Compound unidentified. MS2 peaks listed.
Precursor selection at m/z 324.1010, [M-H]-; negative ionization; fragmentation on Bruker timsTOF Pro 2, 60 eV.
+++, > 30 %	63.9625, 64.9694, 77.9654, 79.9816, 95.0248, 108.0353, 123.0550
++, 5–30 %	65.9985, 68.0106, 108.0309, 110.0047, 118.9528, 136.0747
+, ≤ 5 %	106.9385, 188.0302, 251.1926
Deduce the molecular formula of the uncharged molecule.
C14H19N3O4S
Structure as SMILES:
CCc1cc(CNS(=O)(=O)N2CCCC2c2ccco2)on1
